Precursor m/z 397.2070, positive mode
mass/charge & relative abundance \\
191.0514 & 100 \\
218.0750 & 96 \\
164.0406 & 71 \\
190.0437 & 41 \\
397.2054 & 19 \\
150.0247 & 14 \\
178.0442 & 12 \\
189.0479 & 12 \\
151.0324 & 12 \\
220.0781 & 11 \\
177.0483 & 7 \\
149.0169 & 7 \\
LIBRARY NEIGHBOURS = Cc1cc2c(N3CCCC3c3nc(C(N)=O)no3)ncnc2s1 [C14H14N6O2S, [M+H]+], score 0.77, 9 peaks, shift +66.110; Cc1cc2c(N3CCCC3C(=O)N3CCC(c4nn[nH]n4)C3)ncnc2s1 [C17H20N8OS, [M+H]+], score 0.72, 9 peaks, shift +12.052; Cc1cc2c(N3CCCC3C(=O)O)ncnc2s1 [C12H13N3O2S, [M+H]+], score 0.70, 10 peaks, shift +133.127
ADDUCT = [M+H]+
NEUTRAL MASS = 396.1984
CANDIDATE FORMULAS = C20H33N2O2PS (-0.8 ppm), C11H25FN10O5 (+1.0 ppm), C22H28N4OS (+3.4 ppm), C19H24N8O2 (-6.3 ppm), C14H27ClF2N8O (+8.3 ppm); 81 CHNOPSFCl formulas within 10 ppm
FORMULA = C22H28N4OS
GROUPS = amide; pyrrolidine; thiophene; pyrimidine
SMILES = Cc1cc2c(N3CCCC3C(=O)N3CC4C5CCC(C5)C4(C)C3)ncnc2s1
INSTRUMENT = Bruker timsTOF Pro 2
COLLISION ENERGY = 60 eV
CCS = 196.0
